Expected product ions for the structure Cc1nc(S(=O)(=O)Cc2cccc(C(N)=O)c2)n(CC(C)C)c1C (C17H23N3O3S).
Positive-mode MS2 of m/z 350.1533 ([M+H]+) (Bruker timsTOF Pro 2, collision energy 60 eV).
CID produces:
77.040 27 <C6H5+>
78.035 6 <C5H4N+>
79.056 33 <C6H7+>
89.039 5 <C7H5+>
90.047 7 <C7H6+>
91.056 6
92.050 6 <C6H6N+>
95.061 7 <C5H7N2+>
106.066 87 <C7H8N+>
109.077 19 <C6H9N2+>
111.056 9
116.050 13 <C8H6N+>
134.061 100 <C8H8NO+>
143.028 15 <C5H7N2OS+>
144.082 6
169.077 11
170.084 18
183.093 7
184.100 28
185.108 52
